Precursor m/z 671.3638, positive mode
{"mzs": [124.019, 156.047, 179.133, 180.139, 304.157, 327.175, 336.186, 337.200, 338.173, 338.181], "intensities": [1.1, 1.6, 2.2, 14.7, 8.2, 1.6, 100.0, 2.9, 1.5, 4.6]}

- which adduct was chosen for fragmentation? [2M+H]+
- Give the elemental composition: C16H25N5OS
- Annotated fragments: 336.186 C16H26N5OS+
- Annotated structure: COC(C)c1nc(CN2CCn3c(nnc3C(C)(C)C)C2)cs1
- Which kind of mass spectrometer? Bruker timsTOF Pro 2
- CE: 20/40/60 eV combined
- Collision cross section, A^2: 264.6
